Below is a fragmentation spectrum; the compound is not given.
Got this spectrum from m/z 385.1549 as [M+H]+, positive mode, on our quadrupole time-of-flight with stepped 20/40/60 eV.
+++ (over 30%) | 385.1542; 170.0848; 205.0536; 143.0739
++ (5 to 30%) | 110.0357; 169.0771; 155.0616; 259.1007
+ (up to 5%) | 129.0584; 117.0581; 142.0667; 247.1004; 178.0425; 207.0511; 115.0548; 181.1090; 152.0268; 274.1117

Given [M+H]+, one obtains M = 385.1549 - 1.0073 = 384.1476 Da.
Got 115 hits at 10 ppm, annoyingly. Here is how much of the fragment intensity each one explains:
C17H20N8OS -1.2 ppm, 99%
C14H18F2N8O3 +1.6 ppm, 100%
C19H21ClN6O +2.8 ppm, 99%
C18H21N6O2P +3.3 ppm, 99%
Fragment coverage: C19H21ClN6O equals C14H18F2N8O3. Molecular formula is C19H21ClN6O (+2.8 ppm, RDBE 12).
Given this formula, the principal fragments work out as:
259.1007 C15H16ClN2+, loss of C4H6N4O
205.0536 C11H10ClN2+, loss of C8H12N4O
129.0584 C9H7N+, loss of C10H15ClN5O
110.0357 C4H4N3O+, loss of C15H18ClN3
Fragments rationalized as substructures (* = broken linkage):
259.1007 *Cc1cnn(-c2ccccc2Cl)c1CC(C)(C)C*
205.0536 *Cc1cnn(-c2ccccc2Cl)c1C*
110.0357 *C(=O)c1ncn(C)n1
In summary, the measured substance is Cn1cnc(C(=O)N2Cc3cnn(-c4ccccc4Cl)c3CC(C)(C)C2)n1, of composition C19H21ClN6O.
